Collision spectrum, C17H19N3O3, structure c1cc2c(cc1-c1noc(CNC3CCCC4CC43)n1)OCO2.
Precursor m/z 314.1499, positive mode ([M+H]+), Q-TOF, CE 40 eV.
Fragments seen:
# dominant, above 30% of base peak
95.0866 [C7H11+]
# intermediate, 5-30%
93.0707 [C7H9+] 163.0509 [C8H7N2O2+]
# minor, below 5%
67.0557 [C5H7+] 91.0553 [C7H7+] 227.1182 121.0293 [C7H5O2+]
CCS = 244.4
